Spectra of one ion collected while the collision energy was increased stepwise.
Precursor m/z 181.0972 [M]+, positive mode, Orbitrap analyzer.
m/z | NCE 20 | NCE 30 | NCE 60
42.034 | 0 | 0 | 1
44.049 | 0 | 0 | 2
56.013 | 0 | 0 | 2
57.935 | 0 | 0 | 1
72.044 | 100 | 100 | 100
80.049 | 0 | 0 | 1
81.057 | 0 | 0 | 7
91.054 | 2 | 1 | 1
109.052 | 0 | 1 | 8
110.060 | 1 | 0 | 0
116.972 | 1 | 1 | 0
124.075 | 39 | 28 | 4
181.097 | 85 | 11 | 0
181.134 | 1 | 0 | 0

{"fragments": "72.044 C3H6NO+", "formula": "C9H13N2O2+", "class": "Pyridines and derivatives / Methylpyridines", "name": "pyridostigmine", "smiles": "CN(C)C(=O)Oc1ccc[n+](C)c1"}
